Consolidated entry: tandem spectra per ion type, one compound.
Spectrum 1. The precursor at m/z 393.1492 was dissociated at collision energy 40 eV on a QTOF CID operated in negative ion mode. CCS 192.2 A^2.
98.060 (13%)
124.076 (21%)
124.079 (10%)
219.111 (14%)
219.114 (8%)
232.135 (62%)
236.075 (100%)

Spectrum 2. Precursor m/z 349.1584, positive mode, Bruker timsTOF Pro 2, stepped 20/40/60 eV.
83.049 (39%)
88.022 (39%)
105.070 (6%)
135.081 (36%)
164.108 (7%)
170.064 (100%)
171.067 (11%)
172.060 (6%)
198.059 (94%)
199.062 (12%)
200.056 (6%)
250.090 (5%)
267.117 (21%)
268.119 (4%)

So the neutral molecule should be 348.1510 from 393.1492 as [M+HCOO]-; 348.1511 from 349.1584 as [M+H]+.
Top-ranked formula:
C18H24N2O3S
Formula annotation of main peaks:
from the [M+HCOO]- precursor, 236.075 C12H14NO2S-, 219.114 C12H15N2O2-, 124.076 C7H10NO-, 98.060 C5H8NO-
Output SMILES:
COc1ccc(CCNC(=O)C2CSCN2C(=O)C2CCC2)cc1
